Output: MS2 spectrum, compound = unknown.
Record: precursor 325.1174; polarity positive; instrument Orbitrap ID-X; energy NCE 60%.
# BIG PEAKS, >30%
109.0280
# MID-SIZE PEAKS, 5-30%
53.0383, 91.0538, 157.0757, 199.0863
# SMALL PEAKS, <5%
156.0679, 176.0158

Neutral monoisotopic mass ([M+H]+): 325.1174 - 1.0073 = 324.1101 Da
There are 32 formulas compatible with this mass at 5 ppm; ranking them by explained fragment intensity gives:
C13H17ClN6O2 -0.1 ppm, 99%
C12H17N6O3P +0.5 ppm, 99%
C18H16N2O4 -2.7 ppm, 99%
Tied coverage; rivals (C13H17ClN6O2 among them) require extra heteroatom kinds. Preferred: C18H16N2O4, -2.7 ppm, RDBE 12.
Diagnostic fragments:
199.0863 C12H11N2O+, loss of C6H6O3
157.0757 C10H9N2+, loss of C8H8O4
109.0280 C6H5O2+, loss of C12H12N2O2
53.0383 C4H5+, loss of C14H12N2O4
Solution: 5-methyl-N-{2-[(5-methyl-2-furoyl)amino]phenyl}-2-furamide (C18H16N2O4), SMILES Cc1ccc(C(=O)Nc2ccccc2NC(=O)c2ccc(C)o2)o1.
